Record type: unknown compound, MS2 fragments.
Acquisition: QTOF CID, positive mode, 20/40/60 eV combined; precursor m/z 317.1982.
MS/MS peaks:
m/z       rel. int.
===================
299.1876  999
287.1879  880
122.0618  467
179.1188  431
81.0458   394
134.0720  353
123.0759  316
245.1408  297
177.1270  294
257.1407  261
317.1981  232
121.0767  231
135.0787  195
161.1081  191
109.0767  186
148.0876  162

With [M+H]+ as the ion type, we get M = 317.1982 - 1.0073 = 316.1909.
Even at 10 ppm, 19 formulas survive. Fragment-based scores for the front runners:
C14H25FN4O3 -0.5 ppm, 69%
C9H26ClFN8O +2.2 ppm, 66%
C8H26FN8O2P +2.8 ppm, 80%
C17H24N4O2 +3.2 ppm, 83%
C10H21FN10O +8.0 ppm, 83%
Tied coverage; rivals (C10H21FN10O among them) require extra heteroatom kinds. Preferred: C17H24N4O2, +3.2 ppm, RDBE 8.
Working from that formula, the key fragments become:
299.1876 C17H23N4O+, loss of water (H2O)
287.1879 C16H23N4O+, loss of formaldehyde (CH2O)
257.1407 C14H17N4O+, loss of C3H8O
245.1408 C13H17N4O+, loss of C4H8O
179.1188 C10H15N2O+, loss of C7H10N2O
134.0720 C7H8N3+, loss of C10H17NO2
122.0618 C7H8NO+, loss of C10H17N3O
121.0767 C7H9N2+, loss of C10H16N2O2
81.0458 C4H5N2+, loss of C13H20N2O2
Portions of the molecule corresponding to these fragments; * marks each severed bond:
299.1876 *CCC(NCc1cccc(OC)n1)C(*)c1ccnn1C(C)C
287.1879 *c1cccc(CNC2CCOC2c2ccnn2C(C)C)n1
245.1408 *c1cccc(CNC2CCOC2c2ccnn2*)n1
179.1188 *C1CCOC1c1ccnn1C(C)C
ID: COc1cccc(CNC2CCOC2c2ccnn2C(C)C)n1  FORMULA: C17H24N4O2
